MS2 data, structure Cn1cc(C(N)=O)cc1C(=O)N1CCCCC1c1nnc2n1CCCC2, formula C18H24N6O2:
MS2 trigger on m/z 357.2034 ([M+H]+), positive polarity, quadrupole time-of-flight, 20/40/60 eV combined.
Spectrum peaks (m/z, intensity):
357.204, int 30 <C18H25N6O2+>
340.177, int 16 <C18H22N5O2+>
274.130, int 21
234.124, int 8 <C12H16N3O2+>
233.140, int 3 <C12H17N4O+>
151.051, int 100 <C7H7N2O2+>
133.040, int 4 <C7H5N2O+>
124.087, int 15 <C6H10N3+>
123.055, int 3 <C6H7N2O+>
120.008, int 2 <C6H2NO2+>
108.045, int 3 <C6H6NO+>
106.029, int 2 <C6H4NO+>
